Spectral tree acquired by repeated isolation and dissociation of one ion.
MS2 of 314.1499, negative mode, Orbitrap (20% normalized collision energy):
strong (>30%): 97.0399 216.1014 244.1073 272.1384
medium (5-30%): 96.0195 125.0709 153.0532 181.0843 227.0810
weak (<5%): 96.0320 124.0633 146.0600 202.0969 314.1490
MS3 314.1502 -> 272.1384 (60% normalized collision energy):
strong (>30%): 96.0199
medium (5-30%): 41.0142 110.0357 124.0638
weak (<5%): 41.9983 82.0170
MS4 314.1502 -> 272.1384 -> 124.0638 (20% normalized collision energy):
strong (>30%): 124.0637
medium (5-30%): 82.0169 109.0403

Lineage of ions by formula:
C17H20N3O3- -(C2H2O)-> C15H18N3O2- -(C9H10NO)-> C6H8N2O-
The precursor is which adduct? [M-H]-
Molecular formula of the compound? C17H21N3O3
Structure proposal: Cc1cc(NC(=O)C(Cc2ccccc2)NC(=O)C(C)C)no1
